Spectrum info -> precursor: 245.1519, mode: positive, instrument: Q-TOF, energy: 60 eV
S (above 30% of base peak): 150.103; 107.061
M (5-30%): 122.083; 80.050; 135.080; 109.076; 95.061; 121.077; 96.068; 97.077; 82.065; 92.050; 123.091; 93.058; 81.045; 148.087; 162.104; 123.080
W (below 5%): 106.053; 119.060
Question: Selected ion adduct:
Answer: [M+H]+
Question: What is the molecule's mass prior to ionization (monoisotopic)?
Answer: 244.1436
Question: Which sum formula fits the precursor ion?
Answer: C12H17N6+
Question: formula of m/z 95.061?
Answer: C5H7N2+
Question: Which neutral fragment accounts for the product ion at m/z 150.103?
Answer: C4H5N3
Question: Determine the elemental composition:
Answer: C12H16N6
Question: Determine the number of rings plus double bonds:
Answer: 8
Question: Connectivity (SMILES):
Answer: CCc1cc(N2CCn3ncnc3C2)nc(C)n1
